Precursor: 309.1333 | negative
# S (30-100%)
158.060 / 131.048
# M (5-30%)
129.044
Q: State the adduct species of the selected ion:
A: [M-H]-
Q: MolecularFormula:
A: C15H17F3N4
Q: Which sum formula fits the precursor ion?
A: C15H16F3N4-
Q: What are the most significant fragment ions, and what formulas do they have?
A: 158.060 C8H6N4-, 129.044 C8H5N2-
Q: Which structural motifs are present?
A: aniline nitrogen; benzene ring; trifluoromethyl
Q: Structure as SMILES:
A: FC(F)(F)C1CCCC(Nc2cccc(-c3nnc[nH]3)c2)C1
Q: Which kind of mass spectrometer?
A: Bruker timsTOF Pro 2
Q: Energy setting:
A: 60 eV
Q: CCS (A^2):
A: 177.2
